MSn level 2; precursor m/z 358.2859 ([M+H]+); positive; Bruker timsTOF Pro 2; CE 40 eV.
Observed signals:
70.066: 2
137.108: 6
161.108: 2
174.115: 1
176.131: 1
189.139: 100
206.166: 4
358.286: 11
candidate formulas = C19H36FN3O2 (-1.5 ppm), C22H35N3O (+1.7 ppm), C12H33F2N9O (+2.8 ppm), C20H40NO2P (-2.9 ppm), C15H32FN9 (+6.0 ppm); 8 CHNOPSFCl formulas within 10 ppm
formula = C22H35N3O
fragments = 206.166 C12H20N3+, 189.139 C12H17N2+, 137.108 C8H13N2+
smiles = CC(C)C1CCC(C(=O)N2CCCC2c2nc3c(n2C)CCCC3)CC1
